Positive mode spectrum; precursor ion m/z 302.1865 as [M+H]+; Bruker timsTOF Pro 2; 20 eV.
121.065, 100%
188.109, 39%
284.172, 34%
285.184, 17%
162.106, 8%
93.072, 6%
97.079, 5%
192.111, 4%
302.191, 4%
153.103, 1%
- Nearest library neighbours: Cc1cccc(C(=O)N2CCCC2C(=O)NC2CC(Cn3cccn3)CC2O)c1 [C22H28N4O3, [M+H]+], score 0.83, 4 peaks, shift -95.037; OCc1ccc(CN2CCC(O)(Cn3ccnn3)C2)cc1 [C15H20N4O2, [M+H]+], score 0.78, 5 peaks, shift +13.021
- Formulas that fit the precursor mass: C9H25ClFN7O (-0.3 ppm), C17H23N3O2 (+0.7 ppm), C11H25F2N3O4 (-6.9 ppm), C13H19N9 (+9.6 ppm); 15 CHNOPSFCl formulas within 10 ppm
- Which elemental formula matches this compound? C17H23N3O2
- Peak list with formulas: 285.184 C17H23N3O+, 188.109 C12H14NO+, 162.106 C11H14O+, 121.065 C8H9O+, 93.072 C7H9+
- In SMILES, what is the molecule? Cc1c(C2OCCC2NCc2ccc(CO)cc2)cnn1C
